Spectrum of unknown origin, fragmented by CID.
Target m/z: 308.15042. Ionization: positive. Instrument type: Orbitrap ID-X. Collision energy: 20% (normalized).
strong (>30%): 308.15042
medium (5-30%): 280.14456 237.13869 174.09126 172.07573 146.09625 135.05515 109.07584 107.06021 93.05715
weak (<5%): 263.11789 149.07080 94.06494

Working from [M+H]+: M = 308.15042 - 1.0073 = 307.1431 Da.
Candidates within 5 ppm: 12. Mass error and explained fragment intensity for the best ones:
C17H17N5O -0.5 ppm, 100%
C9H19ClFN9 -1.5 ppm, 92%
C14H18FN5O2 -4.3 ppm, 100%
Tie-break: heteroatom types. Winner C17H17N5O (-0.5 ppm, RDBE 12); runner-up C14H18FN5O2 needs more element kinds.
Annotated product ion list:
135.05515 C7H7N2O+, loss of C10H11N3
109.07584 C6H9N2+, loss of C11H9N3O
107.06021 C6H7N2+, loss of C11H11N3O
94.06494 C6H8N+, loss of C11H10N4O
93.05715 C6H7N+, loss of C11H11N4O
Substructure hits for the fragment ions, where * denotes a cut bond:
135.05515 *C(=O)NCc1ccncc1
109.07584 *NCc1ccncc1
107.06021 *NCc1ccncc1
94.06494 *Cc1ccncc1
Compound: CCc1ccc(-n2cc(C(=O)NCc3ccncc3)nn2)cc1; Formula: C17H17N5O
